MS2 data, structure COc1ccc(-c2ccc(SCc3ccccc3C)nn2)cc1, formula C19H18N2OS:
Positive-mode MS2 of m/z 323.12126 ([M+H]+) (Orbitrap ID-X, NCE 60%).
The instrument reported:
strong (above 30% of base peak) | 105.06952 [C8H9+]
medium (5-30%) | 79.05390 [C6H7+]	218.05076 [C11H10N2OS+]	219.05863 [C11H11N2OS+]
weak (below 5%) | 95.04881 [C6H7O+]	103.05388 [C8H7+]	191.03972	204.03514 [C10H8N2OS+]
